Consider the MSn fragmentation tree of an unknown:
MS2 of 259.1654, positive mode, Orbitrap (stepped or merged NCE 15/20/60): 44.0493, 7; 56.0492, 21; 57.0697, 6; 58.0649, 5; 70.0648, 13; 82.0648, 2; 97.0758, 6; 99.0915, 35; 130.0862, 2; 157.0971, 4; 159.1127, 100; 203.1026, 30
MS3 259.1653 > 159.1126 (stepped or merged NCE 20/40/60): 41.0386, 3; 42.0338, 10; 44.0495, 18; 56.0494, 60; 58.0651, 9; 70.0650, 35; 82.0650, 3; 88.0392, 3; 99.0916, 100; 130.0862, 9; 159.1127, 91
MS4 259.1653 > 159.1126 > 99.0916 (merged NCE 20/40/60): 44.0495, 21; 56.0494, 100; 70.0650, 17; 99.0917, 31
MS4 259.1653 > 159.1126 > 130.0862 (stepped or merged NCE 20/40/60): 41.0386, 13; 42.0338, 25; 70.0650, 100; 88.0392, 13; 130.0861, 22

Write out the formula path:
C12H23N2O4+ -(C5H8O2)-> C7H15N2O2+ -(C2H4O2)-> C5H11N2+
C12H23N2O4+ -(C5H8O2)-> C7H15N2O2+ -(CH3N)-> C6H12NO2+
{"adduct": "[M+H]+", "formula": "C12H22N2O4", "smiles": "COC(=O)C1CN(C(=O)OC(C)(C)C)C(C)CN1"}
